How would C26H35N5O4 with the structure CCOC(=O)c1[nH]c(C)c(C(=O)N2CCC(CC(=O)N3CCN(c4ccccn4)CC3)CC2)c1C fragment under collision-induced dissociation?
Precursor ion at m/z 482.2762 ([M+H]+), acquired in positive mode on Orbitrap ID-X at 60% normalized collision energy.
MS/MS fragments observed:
mz,intensity
82.0649,9
121.0758,6
126.0911,23
148.0392,6
164.1181,15
166.0497,100
194.0809,6
